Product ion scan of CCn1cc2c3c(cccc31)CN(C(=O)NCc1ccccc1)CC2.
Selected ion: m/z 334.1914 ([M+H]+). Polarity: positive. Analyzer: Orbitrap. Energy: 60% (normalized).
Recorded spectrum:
above 30% of base peak at m/z 133.0644 172.1123.
5-30% at m/z 91.0539 105.0695 143.0728 144.0807 174.1279 184.1123.
